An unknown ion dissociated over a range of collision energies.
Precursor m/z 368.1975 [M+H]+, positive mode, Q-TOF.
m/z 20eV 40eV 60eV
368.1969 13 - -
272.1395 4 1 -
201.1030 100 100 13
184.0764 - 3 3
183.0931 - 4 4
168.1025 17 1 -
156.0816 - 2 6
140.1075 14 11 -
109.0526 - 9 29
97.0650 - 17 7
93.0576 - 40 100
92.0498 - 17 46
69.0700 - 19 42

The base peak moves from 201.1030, C12H13N2O+, at the lowest energy to 93.0576, C6H7N+, at the highest.
fragments: 201.1030 C12H13N2O+, 168.1025 C9H14NO2+, 140.1075 C8H14NO+, 109.0526 C6H7NO+, 97.0650 C6H9O+, 93.0576 C6H7N+, 92.0498 C6H6N+, 69.0700 C5H9+
formula: C21H25N3O3
name: 2-(cyclopentylformamido)-N-{3-[(pyridin-2-yl)methoxy]phenyl}propanamide
smiles: C(=O)(NC(C)C(=O)Nc1cccc(OCc2ccccn2)c1)C1CCCC1
